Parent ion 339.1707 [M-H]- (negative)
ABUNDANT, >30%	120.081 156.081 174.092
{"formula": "C20H24N2O3", "fragments": "174.092 C11H12NO-, 156.081 C11H10N-, 120.081 C8H10N-", "rdbe": "10", "smiles": "Cc1ccc(C)c(NC(=O)CC(NCCc2ccccc2)C(=O)O)c1", "name": "4-((2,5-dimethylphenyl)amino)-4-oxo-2-(phenethylamino)butanoic acid", "instrument": "Orbitrap ID-X", "collision_energy": "NCE 60"}
